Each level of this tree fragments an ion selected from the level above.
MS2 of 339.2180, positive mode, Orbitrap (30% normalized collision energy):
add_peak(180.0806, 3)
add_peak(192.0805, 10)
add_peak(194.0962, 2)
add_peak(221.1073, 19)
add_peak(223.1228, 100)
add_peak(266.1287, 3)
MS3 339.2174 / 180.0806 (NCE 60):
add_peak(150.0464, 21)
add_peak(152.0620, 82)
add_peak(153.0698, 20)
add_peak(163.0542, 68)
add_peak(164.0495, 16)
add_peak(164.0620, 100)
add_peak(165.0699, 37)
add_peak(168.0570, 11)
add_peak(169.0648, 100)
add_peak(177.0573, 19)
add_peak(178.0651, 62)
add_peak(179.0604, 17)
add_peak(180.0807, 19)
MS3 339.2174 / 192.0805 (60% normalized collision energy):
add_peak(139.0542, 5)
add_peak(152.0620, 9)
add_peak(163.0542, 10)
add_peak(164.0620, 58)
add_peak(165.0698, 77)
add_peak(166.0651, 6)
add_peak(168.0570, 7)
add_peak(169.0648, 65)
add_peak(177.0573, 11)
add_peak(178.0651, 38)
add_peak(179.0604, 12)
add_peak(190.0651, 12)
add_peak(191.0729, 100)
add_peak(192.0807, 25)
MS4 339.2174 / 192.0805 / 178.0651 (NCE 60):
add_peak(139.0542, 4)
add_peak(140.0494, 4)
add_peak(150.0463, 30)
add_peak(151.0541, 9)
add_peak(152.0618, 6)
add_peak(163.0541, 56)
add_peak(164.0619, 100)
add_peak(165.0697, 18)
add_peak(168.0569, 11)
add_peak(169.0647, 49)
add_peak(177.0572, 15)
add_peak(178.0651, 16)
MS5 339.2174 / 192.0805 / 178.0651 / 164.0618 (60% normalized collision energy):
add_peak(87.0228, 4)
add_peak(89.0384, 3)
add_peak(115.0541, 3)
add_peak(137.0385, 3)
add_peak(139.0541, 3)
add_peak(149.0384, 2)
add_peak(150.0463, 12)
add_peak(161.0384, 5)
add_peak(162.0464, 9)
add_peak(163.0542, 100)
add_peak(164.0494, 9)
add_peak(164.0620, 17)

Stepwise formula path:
C20H27N4O+, minus C7H17N3O gives C13H10N+
C20H27N4O+, minus C6H17N3O gives C14H10N+, minus CH2 gives C13H8N+, minus N gives C13H8+
adduct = [M+H]+
formula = C20H26N4O
smiles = C12=CC(NC(=O)N(CC)CC)CN(C)C1Cc1c[nH]c3cccc2c13
name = Lisuride
